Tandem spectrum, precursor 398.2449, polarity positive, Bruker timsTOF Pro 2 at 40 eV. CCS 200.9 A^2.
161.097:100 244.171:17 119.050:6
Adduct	[M+H]+
Formula	C23H31N3O3
Fragments	244.171 C16H22NO+, 161.097 C11H13O+, 119.050 C8H7O+
Groups	tertiary amine, benzene ring, piperidine
Smiles	CC1(C)Cc2cccc(CN3CCCCC3c3nnc(C4CCOCC4)o3)c2O1
Name	1-[(2,2-dimethyl-2,3-dihydro-1-benzofuran-7-yl)methyl]-2-[5-(oxan-4-yl)-1,3,4-oxadiazol-2-yl]piperidine
